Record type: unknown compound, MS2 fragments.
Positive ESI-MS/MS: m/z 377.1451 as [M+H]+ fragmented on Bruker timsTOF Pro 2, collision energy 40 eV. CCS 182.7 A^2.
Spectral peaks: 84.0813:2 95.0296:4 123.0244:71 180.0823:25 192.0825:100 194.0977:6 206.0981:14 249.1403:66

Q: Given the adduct [M+H]+, what is the neutral mass? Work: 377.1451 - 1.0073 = 376.1378 Da.
114 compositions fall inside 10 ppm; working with C18H21FN4O2S (+2.4 ppm; RDBE 10).
Annotated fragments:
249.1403 C14H18FN2O+, loss of C4H4N2OS
206.0981 C12H13FNO+, loss of C6H9N3OS
192.0825 C11H11FNO+, loss of C7H11N3OS
180.0823 C10H11FNO+, loss of C8H11N3OS
123.0244 C7H4FO+, loss of C11H18N4OS
Substructures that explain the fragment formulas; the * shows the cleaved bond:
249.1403 *C(C)N1CCCN(C(=O)c2ccc(F)cc2)CC1
206.0981 *CCCN(CC*)C(=O)c1ccc(F)cc1
123.0244 *C(=O)c1ccc(F)cc1
Identification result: 2-[4-(4-fluorobenzoyl)-1,4-diazepan-1-yl]-N-(1,3-thiazol-2-yl)propanamide (C18H21FN4O2S) with SMILES CC(C(=O)Nc1nccs1)N1CCCN(C(=O)c2ccc(F)cc2)CC1.
Stereochemistry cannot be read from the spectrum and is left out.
